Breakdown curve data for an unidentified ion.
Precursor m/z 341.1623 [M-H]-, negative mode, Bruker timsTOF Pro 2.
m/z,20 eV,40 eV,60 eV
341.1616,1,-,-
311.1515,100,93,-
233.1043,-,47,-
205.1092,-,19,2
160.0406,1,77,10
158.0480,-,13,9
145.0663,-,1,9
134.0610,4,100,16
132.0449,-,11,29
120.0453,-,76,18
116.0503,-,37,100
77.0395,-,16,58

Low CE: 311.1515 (C17H19N4O2-) most intense. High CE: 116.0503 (C8H6N-) most intense.
Best-fit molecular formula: C18H22N4O3. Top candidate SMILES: CN(C)c1ncccc1CNC(=O)C(CO)NC(=O)c1ccccc1.
